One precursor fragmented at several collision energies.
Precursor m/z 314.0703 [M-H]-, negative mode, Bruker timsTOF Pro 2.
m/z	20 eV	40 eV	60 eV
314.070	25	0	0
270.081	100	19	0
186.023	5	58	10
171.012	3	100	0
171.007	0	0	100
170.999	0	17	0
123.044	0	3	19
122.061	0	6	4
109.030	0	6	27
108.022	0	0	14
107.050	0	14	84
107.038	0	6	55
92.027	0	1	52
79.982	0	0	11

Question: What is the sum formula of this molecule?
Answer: C13H17NO6S
Question: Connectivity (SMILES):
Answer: N1(S(=O)(=O)c2cccc(OC)c2)CCC(OC)(C(=O)O)C1
